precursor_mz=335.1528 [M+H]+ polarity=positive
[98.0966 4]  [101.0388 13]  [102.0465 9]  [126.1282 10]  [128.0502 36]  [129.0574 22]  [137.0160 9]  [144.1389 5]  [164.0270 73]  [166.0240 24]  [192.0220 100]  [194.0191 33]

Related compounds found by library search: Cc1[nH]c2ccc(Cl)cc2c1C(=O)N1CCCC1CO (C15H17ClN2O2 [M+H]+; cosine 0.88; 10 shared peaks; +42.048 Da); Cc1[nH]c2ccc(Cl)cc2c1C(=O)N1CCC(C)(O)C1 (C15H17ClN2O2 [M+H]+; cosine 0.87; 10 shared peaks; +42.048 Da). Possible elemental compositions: C9H25ClFN6O2P (+1.8 ppm), C18H23ClN2O2 (+2.1 ppm), C24H18N2 (-4.4 ppm); 55 CHNOPSFCl formulas within 10 ppm. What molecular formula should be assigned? C18H23ClN2O2. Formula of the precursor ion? C18H24ClN2O2+. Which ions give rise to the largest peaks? 192.0220 C10H7ClNO+, 164.0270 C9H7ClN+, 128.0502 C9H6N+. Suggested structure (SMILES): O=C(c1c(C)[nH]c2ccc(Cl)cc12)N1CCCC(CC)(CO)C1. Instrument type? Bruker timsTOF Pro 2. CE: 60 eV. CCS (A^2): 179.4.
